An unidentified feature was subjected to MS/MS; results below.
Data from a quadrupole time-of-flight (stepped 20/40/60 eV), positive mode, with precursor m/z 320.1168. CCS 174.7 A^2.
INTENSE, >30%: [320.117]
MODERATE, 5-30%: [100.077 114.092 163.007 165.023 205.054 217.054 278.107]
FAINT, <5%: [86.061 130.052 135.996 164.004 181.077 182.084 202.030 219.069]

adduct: [M+H]+
neutral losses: C2H2O (ketene) to 278.107
formula: C16H18ClN3O2
groups: amide, aniline nitrogen, nitrile, benzene ring, piperidine, morpholine, aryl chloride
smiles: CC(=O)N1CCOC2CCN(c3ccc(C#N)c(Cl)c3)CC21
